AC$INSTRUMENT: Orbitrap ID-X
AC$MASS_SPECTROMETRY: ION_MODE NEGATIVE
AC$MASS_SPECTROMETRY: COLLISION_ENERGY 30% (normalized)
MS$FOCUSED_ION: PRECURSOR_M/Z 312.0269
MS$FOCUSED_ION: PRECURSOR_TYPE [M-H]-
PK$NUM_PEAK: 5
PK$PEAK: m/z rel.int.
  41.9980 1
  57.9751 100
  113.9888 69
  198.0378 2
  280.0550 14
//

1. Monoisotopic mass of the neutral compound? 313.0344
2. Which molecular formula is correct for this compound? C15H11N3OS2
3. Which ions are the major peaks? 280.0550 C15H10N3OS-; 113.9888 C3H2N2OS-
4. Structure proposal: S=c1[nH]nc(CN2c3ccccc3Sc3ccccc32)o1
